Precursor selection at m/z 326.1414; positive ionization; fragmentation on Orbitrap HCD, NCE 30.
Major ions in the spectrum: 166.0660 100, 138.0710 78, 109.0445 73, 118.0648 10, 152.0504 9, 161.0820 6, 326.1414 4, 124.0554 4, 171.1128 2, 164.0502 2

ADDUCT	[M+H]+
FORMULA	C17H16FN5O
SMILES	Cc1ccc(-c2nnn(CC(=O)N(C)c3ccc(F)cc3)n2)cc1
